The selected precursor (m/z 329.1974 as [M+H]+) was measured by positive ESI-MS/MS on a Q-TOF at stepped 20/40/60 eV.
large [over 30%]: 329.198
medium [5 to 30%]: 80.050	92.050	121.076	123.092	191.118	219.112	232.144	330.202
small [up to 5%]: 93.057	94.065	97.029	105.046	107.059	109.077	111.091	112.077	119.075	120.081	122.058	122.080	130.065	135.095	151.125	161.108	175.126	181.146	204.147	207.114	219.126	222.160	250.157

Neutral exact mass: 328.1899
Predicted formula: C18H24N4O2
RDB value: 9
Compound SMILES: C1(c2c(C)nn(C)c2C)OCCC1C(=O)N(C)Cc1ccncc1
